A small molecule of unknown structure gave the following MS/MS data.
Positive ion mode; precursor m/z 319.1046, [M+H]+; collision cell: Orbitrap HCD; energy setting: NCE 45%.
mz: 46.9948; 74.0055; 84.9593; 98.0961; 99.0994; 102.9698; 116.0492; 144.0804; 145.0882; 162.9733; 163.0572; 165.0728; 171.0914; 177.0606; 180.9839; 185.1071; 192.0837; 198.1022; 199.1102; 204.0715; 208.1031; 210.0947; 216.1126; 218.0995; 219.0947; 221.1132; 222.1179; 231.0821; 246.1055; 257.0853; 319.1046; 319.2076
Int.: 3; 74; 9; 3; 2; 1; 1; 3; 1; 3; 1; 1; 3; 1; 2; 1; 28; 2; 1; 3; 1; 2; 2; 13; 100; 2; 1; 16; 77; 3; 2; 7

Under [M+H]+, neutral M equals 319.1046 - 1.0073 = 318.0973 Da.
Mass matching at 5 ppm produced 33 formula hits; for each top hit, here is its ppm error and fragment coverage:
C9H17F3N4O3S -0.1 ppm, 92%
C15H18N4S2 +0.1 ppm, 94%
C14H20ClFN2OS +1.4 ppm, 92%
C13H20FN2O2PS +1.9 ppm, 92%
C12H16F2N4O2S +3.5 ppm, 72%
Fragment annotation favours C15H18N4S2, with a +0.1 ppm error and RDBE of 9.
Which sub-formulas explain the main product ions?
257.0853 C13H13N4S+, loss of C2H6S
192.0837 C11H14NS+, loss of C4H5N3S
144.0804 C10H10N+, loss of C5H9N3S2
These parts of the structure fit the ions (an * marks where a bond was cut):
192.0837 *c1cc2c(c(SC)n1)CCCCC2
144.0804 *c1cc2c(c(*)n1)CCCCC2
Everything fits CSc1nncc(-c2cc3c(c(SC)n2)CCCCC3)n1, a C15H18N4S2 molecule.
